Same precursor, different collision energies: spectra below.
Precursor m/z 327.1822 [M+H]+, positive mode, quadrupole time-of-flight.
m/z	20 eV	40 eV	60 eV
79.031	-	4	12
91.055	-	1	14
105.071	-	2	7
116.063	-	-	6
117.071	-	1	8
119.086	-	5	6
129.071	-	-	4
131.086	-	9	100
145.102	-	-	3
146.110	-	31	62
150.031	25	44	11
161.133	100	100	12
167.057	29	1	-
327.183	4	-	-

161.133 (C12H17+) rules the low-energy spectrum, and 131.086 (C10H11+) rules the high-energy one.
Note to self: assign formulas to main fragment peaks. 167.057 C6H7N4O2+; 161.133 C12H17+; 150.031 C6H4N3O2+; 146.110 C11H14+; 131.086 C10H11+; 91.055 C7H7+; 79.031 C4H3N2+. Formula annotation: C18H22N4O2. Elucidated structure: O=C(NC(C)c1ccc(C(C)(C)C)cc1)c1nccnc1C(N)=O. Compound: N2-[1-(4-tert-butylphenyl)ethyl]pyrazine-2,3-dicarboxamide.
